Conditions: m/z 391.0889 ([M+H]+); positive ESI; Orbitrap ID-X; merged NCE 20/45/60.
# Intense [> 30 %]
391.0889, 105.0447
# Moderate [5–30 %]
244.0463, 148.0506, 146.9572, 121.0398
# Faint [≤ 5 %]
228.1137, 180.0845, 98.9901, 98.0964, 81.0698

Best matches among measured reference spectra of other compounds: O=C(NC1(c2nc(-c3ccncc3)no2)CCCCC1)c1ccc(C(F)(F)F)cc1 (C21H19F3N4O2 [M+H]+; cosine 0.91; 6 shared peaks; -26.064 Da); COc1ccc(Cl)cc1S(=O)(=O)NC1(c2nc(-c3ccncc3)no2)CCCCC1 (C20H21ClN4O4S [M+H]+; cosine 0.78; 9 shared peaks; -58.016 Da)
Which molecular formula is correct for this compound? C17H18N4O3S2
The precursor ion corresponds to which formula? C17H19N4O3S2+
For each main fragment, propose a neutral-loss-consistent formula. 244.0463 C10H14NO2S2+, 148.0506 C7H6N3O+, 146.9572 C4H3O2S2+
Annotated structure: c1(S(=O)(=O)NC2(c3nc(-c4cccnc4)no3)CCCCC2)cccs1
